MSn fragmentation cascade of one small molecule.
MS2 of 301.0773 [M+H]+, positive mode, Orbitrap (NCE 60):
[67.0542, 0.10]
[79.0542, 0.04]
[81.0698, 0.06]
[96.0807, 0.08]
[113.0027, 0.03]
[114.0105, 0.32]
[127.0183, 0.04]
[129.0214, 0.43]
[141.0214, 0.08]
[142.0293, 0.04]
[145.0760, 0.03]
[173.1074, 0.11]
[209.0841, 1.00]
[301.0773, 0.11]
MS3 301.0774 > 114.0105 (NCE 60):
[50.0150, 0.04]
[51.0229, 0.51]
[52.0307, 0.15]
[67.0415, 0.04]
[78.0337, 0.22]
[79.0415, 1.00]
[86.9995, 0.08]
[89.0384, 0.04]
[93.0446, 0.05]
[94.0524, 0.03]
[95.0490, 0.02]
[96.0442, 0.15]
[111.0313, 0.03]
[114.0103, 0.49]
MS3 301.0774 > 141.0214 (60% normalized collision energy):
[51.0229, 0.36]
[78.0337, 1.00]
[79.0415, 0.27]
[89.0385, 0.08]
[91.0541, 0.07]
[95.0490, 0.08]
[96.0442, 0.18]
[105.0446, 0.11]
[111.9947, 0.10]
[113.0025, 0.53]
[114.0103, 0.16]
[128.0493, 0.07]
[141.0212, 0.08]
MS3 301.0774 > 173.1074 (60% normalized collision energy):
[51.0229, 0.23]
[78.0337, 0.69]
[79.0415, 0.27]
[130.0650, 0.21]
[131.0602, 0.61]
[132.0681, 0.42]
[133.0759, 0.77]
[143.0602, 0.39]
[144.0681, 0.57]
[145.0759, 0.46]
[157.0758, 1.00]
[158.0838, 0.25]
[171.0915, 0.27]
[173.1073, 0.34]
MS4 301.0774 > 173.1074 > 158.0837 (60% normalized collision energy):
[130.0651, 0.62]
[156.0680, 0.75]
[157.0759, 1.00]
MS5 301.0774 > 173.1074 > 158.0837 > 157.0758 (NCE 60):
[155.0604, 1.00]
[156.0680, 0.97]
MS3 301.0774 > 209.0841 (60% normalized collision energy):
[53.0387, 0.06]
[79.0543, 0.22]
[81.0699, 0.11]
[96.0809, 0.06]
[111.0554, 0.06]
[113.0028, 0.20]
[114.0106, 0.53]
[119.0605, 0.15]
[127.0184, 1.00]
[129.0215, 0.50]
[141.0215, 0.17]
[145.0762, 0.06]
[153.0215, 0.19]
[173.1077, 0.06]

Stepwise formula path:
C13H18ClN2O2S+ -(C8H13NO2S)-> C5H5ClN+
C13H18ClN2O2S+ -(C7H12O2S)-> C6H6ClN2+
C13H18ClN2O2S+ -(C2H5ClO2S)-> C11H13N2+ -(CH3)-> C10H10N2+ -(H)-> C10H9N2+
C13H18ClN2O2S+ -(C2H4O2S)-> C11H14ClN2+
FORMULA	C13H17ClN2O2S
SMILES	O=S1(=O)CCC2(CCCN(c3ccncc3Cl)C2)C1
